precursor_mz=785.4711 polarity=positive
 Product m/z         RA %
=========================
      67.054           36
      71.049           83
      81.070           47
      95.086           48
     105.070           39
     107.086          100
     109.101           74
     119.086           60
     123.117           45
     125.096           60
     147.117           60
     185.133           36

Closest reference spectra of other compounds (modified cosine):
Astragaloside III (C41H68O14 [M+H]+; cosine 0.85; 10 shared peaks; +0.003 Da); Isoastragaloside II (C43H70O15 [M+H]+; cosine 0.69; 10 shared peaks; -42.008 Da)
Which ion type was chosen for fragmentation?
[M+H]+
Neutral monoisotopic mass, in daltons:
784.4609
Formula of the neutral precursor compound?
C41H68O14
Ion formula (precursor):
C41H69O14+
Give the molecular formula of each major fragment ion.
109.101 C8H13+; 107.086 C8H11+; 71.049 C4H7O+
Likely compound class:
Steroids and steroid derivatives
Deduced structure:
CC(C)(OC1OC(CO)C(O)C(O)C1O)C1CCC(C)(C2C(O)CC3(C)C4CC(O)C5C(C)(C)C(OC6OCC(O)C(O)C6O)CCC56CC46CCC23C)O1
What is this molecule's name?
Isoastragaloside IV
Instrument:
Orbitrap ID-X
CE:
NCE 60%
